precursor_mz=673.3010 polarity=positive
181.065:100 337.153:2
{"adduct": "[2M+H]+", "formula": "C20H20N2O3", "fragments": "181.065 C13H9O+", "smiles": "NC(=O)C1CCN(C(=O)C2c3ccccc3Oc3ccccc32)CC1", "instrument": "Bruker timsTOF Pro 2", "collision_energy": "60 eV", "ccs": "256.2"}
